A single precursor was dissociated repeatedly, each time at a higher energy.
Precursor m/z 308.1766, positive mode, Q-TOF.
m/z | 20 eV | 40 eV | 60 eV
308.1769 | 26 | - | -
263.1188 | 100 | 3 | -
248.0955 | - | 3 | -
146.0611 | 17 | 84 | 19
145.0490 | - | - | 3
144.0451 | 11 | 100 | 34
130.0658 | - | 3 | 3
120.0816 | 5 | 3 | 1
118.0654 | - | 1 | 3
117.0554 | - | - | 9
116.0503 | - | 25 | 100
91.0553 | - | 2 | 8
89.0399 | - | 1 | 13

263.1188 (C17H15N2O+) rules the low-energy spectrum, and 116.0503 (C8H6N+) rules the high-energy one.
Q: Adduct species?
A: [M+H]+
Q: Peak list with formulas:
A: 263.1188 C17H15N2O+; 146.0611 C9H8NO+; 144.0451 C9H6NO+; 116.0503 C8H6N+; 89.0399 C7H5+
Q: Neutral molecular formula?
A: C19H21N3O
Q: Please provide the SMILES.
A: Cc1ccc(NC(=O)c2ccc3[nH]ccc3c2)c(CN(C)C)c1
Q: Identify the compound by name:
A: N-{2-[(dimethylamino)methyl]-4-methylphenyl}-1H-indole-5-carboxamide
